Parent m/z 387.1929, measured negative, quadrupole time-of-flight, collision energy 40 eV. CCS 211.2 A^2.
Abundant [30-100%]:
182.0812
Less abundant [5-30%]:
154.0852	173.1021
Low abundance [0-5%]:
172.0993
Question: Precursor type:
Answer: [M-H]-
Question: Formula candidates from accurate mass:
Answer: C21H28N2O5 (+0.9 ppm), C11H30Cl2N10O (+5.3 ppm), C23H30FO2P (+8.8 ppm); 79 CHNOPSFCl formulas within 10 ppm
Question: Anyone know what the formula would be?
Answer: C21H28N2O5
Question: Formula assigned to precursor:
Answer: C21H27N2O5-
Question: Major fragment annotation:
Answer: 182.0812 C9H12NO3-
Question: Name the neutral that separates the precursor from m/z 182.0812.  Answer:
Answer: C12H15NO2
Question: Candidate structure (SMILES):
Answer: Cc1cccc(N2CC(C(=O)N(CCC(=O)O)C3CCOCC3)CC2=O)c1C
